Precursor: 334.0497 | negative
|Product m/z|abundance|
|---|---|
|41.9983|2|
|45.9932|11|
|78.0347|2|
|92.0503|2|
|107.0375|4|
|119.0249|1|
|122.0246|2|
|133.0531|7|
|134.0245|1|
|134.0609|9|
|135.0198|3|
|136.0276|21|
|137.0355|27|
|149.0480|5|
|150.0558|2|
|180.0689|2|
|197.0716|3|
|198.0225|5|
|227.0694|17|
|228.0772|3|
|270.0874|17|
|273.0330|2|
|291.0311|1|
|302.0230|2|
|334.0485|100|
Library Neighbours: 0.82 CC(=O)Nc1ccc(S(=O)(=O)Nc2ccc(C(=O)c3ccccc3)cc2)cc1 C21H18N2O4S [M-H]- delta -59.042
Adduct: [M-H]-
Neutral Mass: 335.0576
Formula: C14H13N3O5S
Fragments: 137.0355 C6H5N2O2-; 136.0276 C6H4N2O2-; 45.9932 NO2-
Name: sulfanitran
Smiles: CC(=O)Nc1ccc(S(=O)(=O)Nc2ccc([N+](=O)[O-])cc2)cc1
Instrument: Orbitrap ID-X, MSn scans merged into one pseudo-MS2
Collision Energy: NCE 20/40/45/60 merged
